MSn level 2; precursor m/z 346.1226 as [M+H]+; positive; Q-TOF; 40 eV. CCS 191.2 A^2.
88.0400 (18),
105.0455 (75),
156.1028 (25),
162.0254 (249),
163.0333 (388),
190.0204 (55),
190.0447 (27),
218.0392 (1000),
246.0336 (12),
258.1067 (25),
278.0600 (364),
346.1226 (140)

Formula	C17H19N3O3S
Precursor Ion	C17H20N3O3S+
Smiles	COC(=O)CN(C(=O)c1cnc(-c2ccncc2)s1)C1CCCC1
